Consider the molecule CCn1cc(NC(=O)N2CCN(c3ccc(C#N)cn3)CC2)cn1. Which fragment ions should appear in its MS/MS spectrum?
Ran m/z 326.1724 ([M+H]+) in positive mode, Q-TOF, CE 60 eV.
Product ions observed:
103.0296[68],110.0356[67],119.0609[35],120.0573[22],121.0400[7],129.0452[8],138.0669[25],144.0562[12],145.0528[8],146.0722[100],172.0877[11],173.0841[8]
Collision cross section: 169.3
